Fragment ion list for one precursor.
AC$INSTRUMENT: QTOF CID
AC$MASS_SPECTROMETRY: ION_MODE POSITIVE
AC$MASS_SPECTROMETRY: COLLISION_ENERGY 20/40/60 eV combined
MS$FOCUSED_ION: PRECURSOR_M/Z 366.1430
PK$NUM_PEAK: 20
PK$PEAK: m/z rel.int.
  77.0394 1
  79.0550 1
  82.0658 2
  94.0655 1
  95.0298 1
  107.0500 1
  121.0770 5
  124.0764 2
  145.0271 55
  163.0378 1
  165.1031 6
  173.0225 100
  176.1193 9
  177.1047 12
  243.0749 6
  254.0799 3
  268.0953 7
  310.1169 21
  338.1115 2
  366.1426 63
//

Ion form [M+H]+; neutral M computed as 366.1430 - 1.0073 = 365.1357.
formula_candidates=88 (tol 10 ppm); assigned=C18H18F3N3O2; error=+1.7 ppm; rdbe=10
Formulas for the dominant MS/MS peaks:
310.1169 C15H15F3N3O+, loss of C3H4O
268.0953 C14H13F3NO+, loss of C4H6N2O
254.0799 C13H11F3NO+, loss of C5H8N2O
173.0225 C8H4F3O+, loss of C10H15N3O
145.0271 C7H4F3+, loss of C11H15N3O2
The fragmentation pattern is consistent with CCc1nnc(C23CCC2CCN3C(=O)c2cccc(C(F)(F)F)c2)o1, formula C18H18F3N3O2.
